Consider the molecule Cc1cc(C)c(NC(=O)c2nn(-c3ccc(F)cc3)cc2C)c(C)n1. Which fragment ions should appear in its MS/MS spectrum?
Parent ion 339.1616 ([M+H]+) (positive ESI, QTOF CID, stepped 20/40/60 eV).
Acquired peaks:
{339.1625 <100.0>[C19H20FN4O+] 163.0873 <76.3>[C9H11N2O+] 177.0829 <19.9>[C10H10FN2+] 203.0623 <13.4>[C11H8FN2O+] 135.0923 <11.5> 321.1518 <5.5>[C19H18FN4+] 135.0484 <3.4> 94.0657 <2.3>}
